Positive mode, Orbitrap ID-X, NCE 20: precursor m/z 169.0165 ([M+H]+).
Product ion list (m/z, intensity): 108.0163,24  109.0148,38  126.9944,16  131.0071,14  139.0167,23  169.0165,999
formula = C7H5ClN2O
smiles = c1cc(Cl)cc2nc(N)oc12
name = Zoxazolamine
